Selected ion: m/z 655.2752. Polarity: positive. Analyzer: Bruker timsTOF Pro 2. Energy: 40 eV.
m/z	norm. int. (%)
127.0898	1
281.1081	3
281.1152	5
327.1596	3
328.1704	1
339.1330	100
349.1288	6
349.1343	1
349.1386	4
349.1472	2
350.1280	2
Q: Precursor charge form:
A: [2M+Na]+
Q: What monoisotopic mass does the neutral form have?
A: 316.1423
Q: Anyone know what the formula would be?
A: C17H20N2O4
Q: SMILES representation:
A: COc1cc(C)cc2c(C)c(C(=O)N3CC(=O)NC(C)C3)oc12
